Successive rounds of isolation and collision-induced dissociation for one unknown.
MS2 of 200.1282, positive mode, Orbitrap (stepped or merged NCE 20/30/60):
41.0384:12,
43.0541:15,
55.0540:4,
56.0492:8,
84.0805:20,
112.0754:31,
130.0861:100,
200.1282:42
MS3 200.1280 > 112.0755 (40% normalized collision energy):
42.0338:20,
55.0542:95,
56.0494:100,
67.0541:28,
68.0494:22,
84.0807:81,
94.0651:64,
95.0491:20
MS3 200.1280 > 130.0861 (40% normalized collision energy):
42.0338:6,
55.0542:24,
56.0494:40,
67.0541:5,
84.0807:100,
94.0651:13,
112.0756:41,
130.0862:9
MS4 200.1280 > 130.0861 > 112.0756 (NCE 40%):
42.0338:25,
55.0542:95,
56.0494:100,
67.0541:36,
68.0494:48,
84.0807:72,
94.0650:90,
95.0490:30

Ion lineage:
C10H18NO3+ -(C4H8O2)-> C6H10NO+
C10H18NO3+ -(C4H6O)-> C6H12NO2+ -(H2O)-> C6H10NO+
Question: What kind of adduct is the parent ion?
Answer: [M+H]+
Question: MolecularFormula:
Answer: C10H17NO3
Question: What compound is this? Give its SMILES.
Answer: CC(C)C(=O)N1CCC(C(=O)O)CC1
